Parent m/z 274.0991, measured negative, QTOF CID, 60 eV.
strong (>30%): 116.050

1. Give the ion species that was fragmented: [M-H]-
2. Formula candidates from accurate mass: C17H13N3O (+1.9 ppm), C6H16ClF2N7O (-3.3 ppm), C9H17N5O3S (+4.2 ppm), C9H17F4N3S (-5.7 ppm); 22 CHNOPSFCl formulas within 10 ppm
3. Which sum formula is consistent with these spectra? C17H13N3O
4. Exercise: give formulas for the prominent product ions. 116.050 C8H6N-
5. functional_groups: amide; nitrile; benzene ring; indole
6. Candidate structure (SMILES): N#CCc1ccc(NC(=O)c2c[nH]c3ccccc23)cc1
